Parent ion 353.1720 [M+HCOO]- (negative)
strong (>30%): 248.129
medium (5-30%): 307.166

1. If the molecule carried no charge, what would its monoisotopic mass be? 308.1736
2. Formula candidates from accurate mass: C16H24N2O4 (+0.6 ppm), C17H20N6 (-3.7 ppm), C15H29ClO4 (-5.3 ppm); 22 CHNOPSFCl formulas within 10 ppm
3. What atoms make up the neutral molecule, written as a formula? C16H24N2O4
4. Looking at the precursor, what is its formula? C17H25N2O6-
5. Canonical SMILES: Cc1oc(C(C)C)cc1C(=O)N1CCCC(O)(CC(N)=O)C1
6. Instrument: Bruker timsTOF Pro 2
7. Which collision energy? 20 eV
8. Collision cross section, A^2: 184.1
